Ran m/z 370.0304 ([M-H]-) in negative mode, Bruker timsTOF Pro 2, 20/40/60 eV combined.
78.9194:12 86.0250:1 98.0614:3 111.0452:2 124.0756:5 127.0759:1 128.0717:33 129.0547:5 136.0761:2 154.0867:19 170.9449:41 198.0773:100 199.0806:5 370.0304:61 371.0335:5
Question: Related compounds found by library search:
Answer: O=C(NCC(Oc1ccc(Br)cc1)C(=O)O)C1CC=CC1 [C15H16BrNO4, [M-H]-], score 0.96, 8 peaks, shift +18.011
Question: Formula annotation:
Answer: C15H18BrNO5
Question: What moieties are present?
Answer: carboxylic acid; amide; benzene ring; aryl bromide
Question: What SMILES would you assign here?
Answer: O=C(NCC(Oc1ccc(Br)cc1)C(=O)O)C1CCOCC1
Question: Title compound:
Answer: 2-(4-bromophenoxy)-3-[(oxan-4-yl)formamido]propanoic acid
